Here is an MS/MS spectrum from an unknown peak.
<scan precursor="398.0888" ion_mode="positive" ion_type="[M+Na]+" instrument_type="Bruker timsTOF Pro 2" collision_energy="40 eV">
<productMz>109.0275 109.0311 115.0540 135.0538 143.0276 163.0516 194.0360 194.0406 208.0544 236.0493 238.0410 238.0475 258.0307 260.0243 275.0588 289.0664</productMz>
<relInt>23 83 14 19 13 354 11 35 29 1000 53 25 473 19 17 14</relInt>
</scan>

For [M+Na]+ the neutral molecule weighs 398.0888 - 22.9892 = 375.0996.
124 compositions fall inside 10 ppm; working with C16H17N5O4S (-1.5 ppm; RDBE 11).
Explaining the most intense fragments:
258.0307 C10H9N3NaO2S+, loss of C6H8N2O2
236.0493 C10H10N3O2S+, loss of C6H7N2NaO2
ID: Cc1occc1-c1nnc(SCC(=O)NC(=O)NCc2ccco2)n1C  FORMULA: C16H17N5O4S
Isomers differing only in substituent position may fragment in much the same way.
